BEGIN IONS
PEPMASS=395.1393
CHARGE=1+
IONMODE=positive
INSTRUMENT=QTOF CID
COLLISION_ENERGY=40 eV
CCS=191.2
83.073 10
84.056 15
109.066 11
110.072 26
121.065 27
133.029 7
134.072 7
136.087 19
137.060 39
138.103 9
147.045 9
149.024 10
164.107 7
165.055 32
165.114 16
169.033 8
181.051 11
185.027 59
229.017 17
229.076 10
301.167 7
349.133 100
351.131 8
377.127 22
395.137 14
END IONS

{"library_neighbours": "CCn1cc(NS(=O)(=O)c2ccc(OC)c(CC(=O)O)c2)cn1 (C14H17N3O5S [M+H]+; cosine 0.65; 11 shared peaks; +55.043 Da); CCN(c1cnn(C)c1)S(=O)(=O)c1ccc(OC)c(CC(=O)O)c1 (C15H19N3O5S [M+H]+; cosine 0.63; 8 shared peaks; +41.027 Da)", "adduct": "[M+H]+", "candidate_formulas": "C19H32Cl2S2 (-0.6 ppm), C17H22N4O5S (+2.4 ppm), C13H22N4O10 (-4.0 ppm), C15H27F4O3PS (-8.7 ppm); 156 CHNOPSFCl formulas within 10 ppm", "formula": "C17H22N4O5S", "fragments": "349.133 C16H21N4O3S+; 185.027 C8H9O3S+; 137.060 C8H9O2+", "smiles": "COc1ccc(S(=O)(=O)N2CCCC(c3nncn3C)C2)cc1CC(=O)O", "name": "2-(2-methoxy-5-{[3-(4-methyl-4H-1,2,4-triazol-3-yl)piperidin-1-yl]sulfonyl}phenyl)acetic acid"}
